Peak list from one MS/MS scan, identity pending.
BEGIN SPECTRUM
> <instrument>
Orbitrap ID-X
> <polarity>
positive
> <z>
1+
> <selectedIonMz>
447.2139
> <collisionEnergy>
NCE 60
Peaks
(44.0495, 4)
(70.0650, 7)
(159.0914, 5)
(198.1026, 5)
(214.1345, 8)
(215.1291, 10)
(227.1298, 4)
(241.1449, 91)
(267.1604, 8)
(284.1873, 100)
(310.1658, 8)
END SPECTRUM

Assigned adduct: [M+H]+. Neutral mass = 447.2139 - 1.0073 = 446.2066 Da.
85 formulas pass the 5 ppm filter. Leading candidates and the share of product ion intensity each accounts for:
C24H26N6O3 0.0 ppm, 100%
C15H28FN10O3P -0.3 ppm, 100%
C19H27ClN10O +1.9 ppm, 100%
C18H27N10O2P +2.3 ppm, 100%
Parsimony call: C24H26N6O3 (0.0 ppm, RDBE 15) beats C19H27ClN10O, which covers the fragments equally but needs more heteroatom kinds.
Proposed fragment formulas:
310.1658 C17H20N5O+, loss of C7H7NO2
284.1873 C16H22N5+, loss of C8H5NO3
267.1604 C16H19N4+, loss of C8H8N2O3
241.1449 C14H17N4+, loss of C10H10N2O3
227.1298 C13H15N4+, loss of C11H12N2O3
215.1291 C12H15N4+, loss of C12H12N2O3
198.1026 C12H12N3+, loss of C12H15N3O3
159.0914 C10H11N2+, loss of C14H16N4O3
70.0650 C4H8N+, loss of C20H19N5O3
Structural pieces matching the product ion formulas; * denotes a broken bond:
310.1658 *C(=O)N1CCN(c2cc(C)nc(Nc3ccc(C)cc3)n2)CC1
284.1873 *N1CCN(c2cc(C)nc(Nc3ccc(C)cc3)n2)CC1
267.1604 *CCN(CC*)c1cc(C)nc(Nc2ccc(C)cc2)n1
215.1291 *N(*)c1cc(C)nc(Nc2ccc(C)cc2)n1
Name: N-(2H-1,3-BENZODIOXOL-5-YL)-4-{6-METHYL-2-[(4-METHYLPHENYL)AMINO]PYRIMIDIN-4-YL}PIPERAZINE-1-CARBOXAMIDE; Formula: C24H26N6O3; SMILES: n1c(C)cc(N2CCN(C(=O)Nc3ccc4c(c3)OCO4)CC2)nc1Nc1ccc(C)cc1
